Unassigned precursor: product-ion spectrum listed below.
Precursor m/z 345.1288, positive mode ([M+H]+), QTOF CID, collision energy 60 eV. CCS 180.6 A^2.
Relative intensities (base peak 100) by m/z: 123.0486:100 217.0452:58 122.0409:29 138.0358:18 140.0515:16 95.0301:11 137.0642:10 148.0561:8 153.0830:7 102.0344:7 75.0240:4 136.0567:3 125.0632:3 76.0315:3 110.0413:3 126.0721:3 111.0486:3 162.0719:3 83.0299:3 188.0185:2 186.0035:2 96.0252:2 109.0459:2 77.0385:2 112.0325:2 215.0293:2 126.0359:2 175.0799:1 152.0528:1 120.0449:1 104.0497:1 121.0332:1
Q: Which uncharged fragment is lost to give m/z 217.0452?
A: C7H12O2
Q: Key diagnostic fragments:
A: 109.0459 = fluorobenzyl
Q: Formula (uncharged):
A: C15H21FN2O4S
Q: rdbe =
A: 6
Q: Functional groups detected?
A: aniline nitrogen, sulfonamide, benzene ring, morpholine, aryl fluoride
Q: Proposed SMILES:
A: C1N(c2ccc(S(=O)(=O)NC)cc2F)CCOC12CCCOC2
Q: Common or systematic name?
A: 4-{1,8-dioxa-4-azaspiro[5.5]undecan-4-yl}-3-fluoro-N-methylbenzene-1-sulfonamide
